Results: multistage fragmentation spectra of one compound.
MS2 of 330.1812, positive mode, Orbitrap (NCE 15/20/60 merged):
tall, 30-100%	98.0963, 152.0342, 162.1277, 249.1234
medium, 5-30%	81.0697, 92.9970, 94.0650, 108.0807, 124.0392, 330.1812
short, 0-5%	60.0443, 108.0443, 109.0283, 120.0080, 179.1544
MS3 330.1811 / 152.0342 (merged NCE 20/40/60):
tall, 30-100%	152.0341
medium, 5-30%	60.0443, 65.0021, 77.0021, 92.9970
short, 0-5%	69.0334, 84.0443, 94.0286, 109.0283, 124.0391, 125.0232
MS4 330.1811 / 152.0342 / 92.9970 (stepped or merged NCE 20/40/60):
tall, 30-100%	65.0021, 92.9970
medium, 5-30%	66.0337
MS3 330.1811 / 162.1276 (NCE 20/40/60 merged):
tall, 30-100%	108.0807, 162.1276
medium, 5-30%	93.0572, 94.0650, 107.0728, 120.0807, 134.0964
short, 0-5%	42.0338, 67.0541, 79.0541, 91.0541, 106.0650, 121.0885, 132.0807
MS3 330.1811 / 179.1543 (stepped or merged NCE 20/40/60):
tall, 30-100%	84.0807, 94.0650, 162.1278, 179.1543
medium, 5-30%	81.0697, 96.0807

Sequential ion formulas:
C18H24N3O3+, minus C11H18N2 gives C7H6NO3+, minus C2H5NO gives C5HO2+
C18H24N3O3+, minus C7H8N2O3 gives C11H16N+
C18H24N3O3+, minus C7H5NO3 gives C11H19N2+
Question: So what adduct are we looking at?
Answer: [M+H]+
Question: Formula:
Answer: C18H23N3O3
Question: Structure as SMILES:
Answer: COc1cc(=O)[nH]cc1C(=O)N1CCCCCC1c1cccn1C
